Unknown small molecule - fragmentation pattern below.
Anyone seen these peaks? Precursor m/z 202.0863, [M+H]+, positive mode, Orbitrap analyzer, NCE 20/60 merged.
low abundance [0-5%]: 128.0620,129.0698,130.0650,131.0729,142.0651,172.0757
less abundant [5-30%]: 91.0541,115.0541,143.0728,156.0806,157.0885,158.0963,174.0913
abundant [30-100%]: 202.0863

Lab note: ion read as [M+H]+, so M = 202.0863 - 1.0073 = 201.0790 Da.
Neutral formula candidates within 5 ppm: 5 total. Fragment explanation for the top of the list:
C12H11NO2 +0.2 ppm, 100%
C4H13ClFN5O -1.2 ppm, 9%
C7H12ClN5 +4.5 ppm, 6%
C4H13ClFN5O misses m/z 158.0963; C12H11NO2 gets it as C11H12N+.
Going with C12H11NO2 here - most fragments fit it, +0.2 ppm off, RDBE 8.
Main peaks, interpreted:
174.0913 C11H12NO+, loss of carbon monoxide (CO)
158.0963 C11H12N+, loss of carbon dioxide (CO2)
157.0885 C11H11N+, loss of CHO2
156.0806 C11H10N+, loss of formic acid (or H2O + CO) (CH2O2)
143.0728 C10H9N+, loss of C2H3O2
Bond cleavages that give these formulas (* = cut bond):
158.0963 *c1c(C)c(C)nc2ccccc12
157.0885 *c1c(C)c(C)nc2ccccc12
156.0806 *c1c(C)c(C)nc2ccccc12
Candidate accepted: Cc1nc2ccccc2c(C(=O)O)c1C, C12H11NO2.
